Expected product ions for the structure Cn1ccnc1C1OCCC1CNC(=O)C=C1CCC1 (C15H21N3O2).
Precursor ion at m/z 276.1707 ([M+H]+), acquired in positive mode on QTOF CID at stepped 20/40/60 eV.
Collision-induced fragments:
x <- c(95.0518, 107.0609, 120.0684, 121.0764, 122.0843, 123.0922, 133.0767, 134.0840, 135.0923, 147.0924, 153.1027, 165.1031, 182.1297, 258.1610, 276.1713)
intensity <- c(175, 95, 31, 60, 109, 119, 56, 48, 163, 44, 823, 298, 121, 31, 1000)
label <- c(NA, "C6H7N2+", "C7H8N2+", "C7H9N2+", "C7H10N2+", "C7H11N2+", "C8H9N2+", "C8H10N2+", "C8H11N2+", "C9H11N2+", "C8H13N2O+", "C9H13N2O+", "C9H16N3O+", "C15H20N3O+", "C15H22N3O2+")
